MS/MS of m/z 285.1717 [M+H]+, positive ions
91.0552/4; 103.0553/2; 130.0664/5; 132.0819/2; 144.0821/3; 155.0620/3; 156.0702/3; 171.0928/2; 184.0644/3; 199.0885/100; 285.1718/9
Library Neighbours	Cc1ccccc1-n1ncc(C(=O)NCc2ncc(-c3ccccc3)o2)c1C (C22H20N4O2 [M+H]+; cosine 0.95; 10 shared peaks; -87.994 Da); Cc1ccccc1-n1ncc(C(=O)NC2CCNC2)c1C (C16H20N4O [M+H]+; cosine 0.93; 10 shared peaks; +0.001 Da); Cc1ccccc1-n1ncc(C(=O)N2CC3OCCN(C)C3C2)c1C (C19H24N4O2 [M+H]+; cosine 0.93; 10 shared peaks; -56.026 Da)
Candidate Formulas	C16H20N4O (+2.5 ppm), C14H25N2O2P (-3.3 ppm), C11H20F4N4 (+7.1 ppm), C15H24O5 (+7.2 ppm), C13H26F2O2S (+8.0 ppm); 16 CHNOPSFCl formulas within 10 ppm
Formula	C16H20N4O
Smiles	Cc1ccccc1-n1ncc(C(=O)N2CCC(N)C2)c1C
Instrument	Bruker timsTOF Pro 2
Collision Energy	20/40/60 eV combined
Ccs	170.0
